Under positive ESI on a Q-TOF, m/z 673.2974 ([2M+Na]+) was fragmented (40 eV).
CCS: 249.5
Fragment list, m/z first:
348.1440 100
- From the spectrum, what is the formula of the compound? C17H19N5O2
- Exercise: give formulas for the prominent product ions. 348.1440 C17H19N5NaO2+
